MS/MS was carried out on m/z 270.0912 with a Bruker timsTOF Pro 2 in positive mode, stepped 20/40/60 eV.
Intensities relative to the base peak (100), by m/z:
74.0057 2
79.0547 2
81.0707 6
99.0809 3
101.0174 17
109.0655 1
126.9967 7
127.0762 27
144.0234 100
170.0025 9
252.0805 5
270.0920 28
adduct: [M+H]+
formula: C11H15N3O3S
smiles: CC1CC(C(=O)Nc2ncc(C(N)=O)s2)CCO1
